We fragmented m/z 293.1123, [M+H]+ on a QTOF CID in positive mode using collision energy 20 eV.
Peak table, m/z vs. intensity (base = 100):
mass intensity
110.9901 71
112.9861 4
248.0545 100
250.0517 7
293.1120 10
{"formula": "C15H17FN2OS", "smiles": "CN(C)C(CNC(=O)c1ccsc1)c1cccc(F)c1"}
